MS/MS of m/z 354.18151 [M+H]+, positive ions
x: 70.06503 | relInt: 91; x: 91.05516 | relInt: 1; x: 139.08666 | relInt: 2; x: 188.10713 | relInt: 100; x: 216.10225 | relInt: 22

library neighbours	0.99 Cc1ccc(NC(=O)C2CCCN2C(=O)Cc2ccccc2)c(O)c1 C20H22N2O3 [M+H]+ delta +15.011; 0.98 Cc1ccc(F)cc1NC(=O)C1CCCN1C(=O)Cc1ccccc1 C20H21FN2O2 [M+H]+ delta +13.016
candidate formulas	C11H25FN7O3P (+0.5 ppm), C20H23N3O3 (+0.8 ppm), C13H23N9OS (-1.1 ppm), C12H24F5N3O3 (+1.3 ppm), C15H32ClN3S2 (+4.6 ppm); 23 CHNOPSFCl formulas within 5 ppm
formula	C20H23N3O3
groups	amide; methoxy; benzene ring; pyridine; pyrrolidine
smiles	O=C(C1CCCN1C(=O)Cc1ccccc1)N(C)c1ccc(OC)nc1
instrument	Orbitrap ID-X
collision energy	20% (normalized)
